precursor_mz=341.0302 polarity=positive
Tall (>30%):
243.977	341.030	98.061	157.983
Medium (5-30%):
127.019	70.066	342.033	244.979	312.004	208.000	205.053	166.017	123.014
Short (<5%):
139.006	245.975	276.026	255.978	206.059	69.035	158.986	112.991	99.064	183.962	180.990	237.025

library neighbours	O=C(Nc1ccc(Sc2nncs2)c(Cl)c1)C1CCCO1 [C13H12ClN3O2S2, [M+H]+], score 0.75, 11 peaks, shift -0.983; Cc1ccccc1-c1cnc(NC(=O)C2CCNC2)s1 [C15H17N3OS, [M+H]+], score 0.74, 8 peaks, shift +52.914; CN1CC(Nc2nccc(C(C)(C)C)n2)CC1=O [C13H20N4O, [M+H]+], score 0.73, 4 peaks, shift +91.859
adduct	[M+H]+
neutral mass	340.0219
formula	C13H13ClN4OS2
fragments	312.004 C12H11ClN3OS2+, 243.977 C8H7ClN3S2+, 208.000 C8H6N3S2+, 205.053 C11H10ClN2+, 157.983 C6H5ClNS+, 123.014 C6H5NS+, 98.061 C5H8NO+, 70.066 C4H8N+
diagnostic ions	70.066 = pyrrolinium (proline/pyrrolidine immonium)
groups	amide, secondary amine, benzene ring, pyrrolidine, aryl chloride
smiles	O=C(Nc1ccc(Sc2nncs2)c(Cl)c1)C1CCNC1
name	N-[3-chloro-4-(1,3,4-thiadiazol-2-ylsulfanyl)phenyl]pyrrolidine-3-carboxamide
instrument	Bruker timsTOF Pro 2
collision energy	stepped 20/40/60 eV
ccs	171.8
